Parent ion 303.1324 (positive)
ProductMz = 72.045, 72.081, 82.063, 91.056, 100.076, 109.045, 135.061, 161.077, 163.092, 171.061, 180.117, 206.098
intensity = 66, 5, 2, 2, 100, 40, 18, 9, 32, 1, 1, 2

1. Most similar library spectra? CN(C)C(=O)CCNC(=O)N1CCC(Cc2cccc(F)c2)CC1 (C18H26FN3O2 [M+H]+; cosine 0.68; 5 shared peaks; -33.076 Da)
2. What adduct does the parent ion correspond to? [M+Na]+
3. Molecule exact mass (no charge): 280.1423
4. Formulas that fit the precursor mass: C15H16N6 (-1.7 ppm), C17H19F3 (-2.5 ppm), C14H20N2O4 (+3.1 ppm), C9H21ClN6O2 (+6.2 ppm), C8H21N6O3P (+6.8 ppm); 19 CHNOPSFCl formulas within 10 ppm
5. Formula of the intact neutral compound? C14H20N2O4
6. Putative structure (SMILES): CN(C)C(=O)CCOC(=O)c1noc2c1CCCCC2
7. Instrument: Bruker timsTOF Pro 2
8. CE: 40 eV
9. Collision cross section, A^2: 172.9
